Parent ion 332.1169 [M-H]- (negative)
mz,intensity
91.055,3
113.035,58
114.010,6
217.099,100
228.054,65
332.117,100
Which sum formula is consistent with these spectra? C17H20ClN3O2
Major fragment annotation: 228.054 C9H11ClN3O2-; 217.099 C12H13N2O2-; 113.035 C4H5N2O2-
Proposed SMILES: CC(NC(=O)c1cc(Cl)cn1C)C(=O)NCCc1ccccc1
MS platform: Bruker timsTOF Pro 2
CE: 20/40/60 eV combined
CCS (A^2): 202.4
